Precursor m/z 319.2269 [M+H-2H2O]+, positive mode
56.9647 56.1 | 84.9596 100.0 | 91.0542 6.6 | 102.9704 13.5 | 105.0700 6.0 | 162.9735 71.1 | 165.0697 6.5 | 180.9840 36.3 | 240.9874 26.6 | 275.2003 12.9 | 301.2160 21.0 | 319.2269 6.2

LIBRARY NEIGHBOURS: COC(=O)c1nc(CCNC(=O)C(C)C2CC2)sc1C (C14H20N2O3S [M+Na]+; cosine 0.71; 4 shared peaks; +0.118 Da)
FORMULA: C20H34O5
CLASS: Eicosanoids
SMILES: CCCCCC(O)C=CC1C(O)CC(O)C1CC=CCCCC(=O)O
NAME: (Z)-7-[(1R,3R,5S)-3,5-dihydroxy-2-[(E,3S)-3-hydroxyoct-1-enyl]cyclopentyl]hept-5-enoic acid
REPORTED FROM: Larix sibirica, Homo sapiens and 3 more
INSTRUMENT: Orbitrap ID-X, MSn scans merged into one pseudo-MS2
COLLISION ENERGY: NCE 15/20/40/60 merged
